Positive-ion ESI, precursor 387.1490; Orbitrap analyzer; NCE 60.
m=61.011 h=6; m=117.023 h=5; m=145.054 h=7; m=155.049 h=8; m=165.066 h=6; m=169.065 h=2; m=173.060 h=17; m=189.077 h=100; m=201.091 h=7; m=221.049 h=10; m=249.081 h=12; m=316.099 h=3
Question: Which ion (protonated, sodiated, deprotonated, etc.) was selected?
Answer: [M+H]+
Question: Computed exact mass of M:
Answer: 386.1413
Question: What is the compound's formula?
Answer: C19H22N4O3S
Question: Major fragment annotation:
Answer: 249.081 C11H13N4OS+, 221.049 C9H9N4OS+, 201.091 C13H13O2+, 189.077 C9H9N4O+, 173.060 C11H9O2+, 155.049 C11H7O+, 145.054 C4H9N4S+, 61.011 C2H5S+
Question: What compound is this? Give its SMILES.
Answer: CCOc1cc(C2C3=C(CCCC3=O)Nc3nc(SCC)nn32)ccc1O
Question: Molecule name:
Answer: 9-(3-ethoxy-4-hydroxyphenyl)-2-(ethylsulfanyl)-5,6,7,9-tetrahydro[1,2,4]triazolo[5,1-b]quinazolin-8(4H)-one
